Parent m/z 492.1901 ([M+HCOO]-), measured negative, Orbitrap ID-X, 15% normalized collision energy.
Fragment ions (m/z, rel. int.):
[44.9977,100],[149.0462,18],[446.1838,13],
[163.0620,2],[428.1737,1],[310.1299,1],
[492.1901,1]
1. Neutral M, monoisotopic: 447.1907
2. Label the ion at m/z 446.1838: C24H24N5O4-
3. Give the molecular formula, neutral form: C24H25N5O4
4. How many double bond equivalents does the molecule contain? 15
5. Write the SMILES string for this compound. COc1cccc(C(O)CN(Cc2ccccc2)C(=O)Cn2cnc3c(cnn3C)c2=O)c1
